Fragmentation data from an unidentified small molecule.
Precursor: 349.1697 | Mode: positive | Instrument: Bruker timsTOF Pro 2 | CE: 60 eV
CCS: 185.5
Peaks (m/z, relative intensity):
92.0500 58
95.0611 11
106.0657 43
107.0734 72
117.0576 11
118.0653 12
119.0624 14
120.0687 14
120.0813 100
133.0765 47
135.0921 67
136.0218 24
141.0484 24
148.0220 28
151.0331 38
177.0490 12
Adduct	[M+H]+
Formula	C17H24N4O2S
Smiles	Cc1cccnc1CCNS(=O)(=O)c1cn(C)nc1C1CCCC1
